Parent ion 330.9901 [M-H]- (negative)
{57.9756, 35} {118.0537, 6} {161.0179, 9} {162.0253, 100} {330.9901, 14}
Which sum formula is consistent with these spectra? C15H13BrN2S
What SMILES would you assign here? Cc1ccc2nc(SCc3ccc(Br)cc3)[nH]c2c1
Exam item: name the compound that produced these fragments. 2-[(4-bromobenzyl)sulfanyl]-5-methyl-1H-benzimidazole
MS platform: Orbitrap ID-X, MSn scans merged into one pseudo-MS2
Which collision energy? merged NCE 20/30/40/45/60
